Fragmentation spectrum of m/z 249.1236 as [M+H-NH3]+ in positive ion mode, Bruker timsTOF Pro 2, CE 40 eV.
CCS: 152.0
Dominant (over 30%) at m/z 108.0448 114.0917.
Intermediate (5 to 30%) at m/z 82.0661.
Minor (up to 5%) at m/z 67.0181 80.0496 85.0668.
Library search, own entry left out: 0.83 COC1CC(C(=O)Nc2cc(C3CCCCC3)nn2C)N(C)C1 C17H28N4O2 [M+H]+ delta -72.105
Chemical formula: C13H19N3O3
Detected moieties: amide, methoxy, pyrrolidine
Structure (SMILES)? COCC1(C(N)=O)CCCN1C(=O)c1cc[nH]c1C
